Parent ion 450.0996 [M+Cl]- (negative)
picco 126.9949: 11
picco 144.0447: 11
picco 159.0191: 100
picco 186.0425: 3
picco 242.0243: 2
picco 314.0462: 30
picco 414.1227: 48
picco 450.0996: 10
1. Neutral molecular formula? C21H22ClN3O4
2. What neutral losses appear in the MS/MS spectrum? ClH (hydrogen chloride) to 414.1227
3. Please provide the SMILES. CC(Oc1ccccc1Cl)C(=O)Nc1ccc2onc(CN3CCOCC3)c2c1
4. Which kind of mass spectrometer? Orbitrap ID-X
5. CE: stepped or merged NCE 15/20/60
